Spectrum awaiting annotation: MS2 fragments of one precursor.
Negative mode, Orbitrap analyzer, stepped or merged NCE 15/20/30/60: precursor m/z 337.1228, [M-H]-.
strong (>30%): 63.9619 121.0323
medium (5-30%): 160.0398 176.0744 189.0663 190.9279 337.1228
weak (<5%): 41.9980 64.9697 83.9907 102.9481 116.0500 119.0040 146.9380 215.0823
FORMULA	C16H22N2O4S
SMILES	CC(C)CS(=O)(=O)C1CN(C(=O)CNC(=O)c2ccccc2)C1
